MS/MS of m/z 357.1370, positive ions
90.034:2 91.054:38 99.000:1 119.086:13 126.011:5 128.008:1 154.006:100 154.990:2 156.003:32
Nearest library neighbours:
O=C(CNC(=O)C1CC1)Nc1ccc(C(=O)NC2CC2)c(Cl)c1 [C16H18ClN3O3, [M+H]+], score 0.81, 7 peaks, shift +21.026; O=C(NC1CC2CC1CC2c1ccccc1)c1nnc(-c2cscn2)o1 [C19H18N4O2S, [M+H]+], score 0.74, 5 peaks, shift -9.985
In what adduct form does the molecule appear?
[M+H]+
So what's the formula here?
C20H21ClN2O2
Identify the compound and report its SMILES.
c1ccccc1C(CC)C(=O)Nc1ccc(C(=O)NC2CC2)c(Cl)c1
MS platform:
Bruker timsTOF Pro 2
CE:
40 eV
Collision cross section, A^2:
193.3
